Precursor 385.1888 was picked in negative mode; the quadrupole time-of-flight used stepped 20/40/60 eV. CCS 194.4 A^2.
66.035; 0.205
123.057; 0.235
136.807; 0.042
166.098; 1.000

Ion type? [M+HCOO]-. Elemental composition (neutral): C19H24N4O2. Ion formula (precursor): C20H25N4O4-. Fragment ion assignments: 166.098 C8H12N3O-; 123.057 C6H7N2O-; 66.035 C4H4N-. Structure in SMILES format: Cn1nccc1C1CN(C(=O)NCC2CC2c2ccccc2)CCO1.
